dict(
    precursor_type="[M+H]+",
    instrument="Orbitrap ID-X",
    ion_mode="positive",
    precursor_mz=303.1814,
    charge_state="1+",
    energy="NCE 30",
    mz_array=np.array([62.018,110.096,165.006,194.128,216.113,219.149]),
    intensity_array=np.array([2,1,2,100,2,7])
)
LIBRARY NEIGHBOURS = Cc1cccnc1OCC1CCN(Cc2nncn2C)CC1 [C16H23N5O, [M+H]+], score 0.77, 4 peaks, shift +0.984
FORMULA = C16H22N4O2
SMILES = C1CC(COc2ccncc2C)CCN1Cc1noc(C)n1
